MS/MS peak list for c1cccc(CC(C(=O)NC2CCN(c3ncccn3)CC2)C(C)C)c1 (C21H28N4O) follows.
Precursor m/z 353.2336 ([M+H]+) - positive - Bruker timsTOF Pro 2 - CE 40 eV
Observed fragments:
dominant [> 30 %]: [91.0552 [C7H7+] 105.0707 [C8H9+] 162.1033 [C9H12N3+]]
intermediate [5–30 %]: [108.0564 [C5H6N3+] 134.0721 [C7H8N3+]]
Collision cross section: 179.6
